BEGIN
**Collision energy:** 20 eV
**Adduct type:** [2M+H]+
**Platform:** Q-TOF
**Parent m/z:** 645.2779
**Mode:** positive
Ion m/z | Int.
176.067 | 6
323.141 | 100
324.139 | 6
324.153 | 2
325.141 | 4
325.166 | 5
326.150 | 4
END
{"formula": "C16H22N2O3S", "fragments": "323.141 C16H23N2O3S+", "rdbe": "7"}
